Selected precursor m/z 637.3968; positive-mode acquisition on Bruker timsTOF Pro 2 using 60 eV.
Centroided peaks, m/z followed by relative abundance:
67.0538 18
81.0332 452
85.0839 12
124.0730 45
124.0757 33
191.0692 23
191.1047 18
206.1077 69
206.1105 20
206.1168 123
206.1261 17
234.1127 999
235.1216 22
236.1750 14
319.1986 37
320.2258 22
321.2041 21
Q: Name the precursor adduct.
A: [2M+H]+
Q: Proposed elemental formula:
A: C18H26N2O3
Q: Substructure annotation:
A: amide; tertiary amine; piperidine; morpholine; furan
Q: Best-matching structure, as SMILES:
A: O=C(c1ccc(CN2CCCCC2)o1)N1CCOC2CCCC21
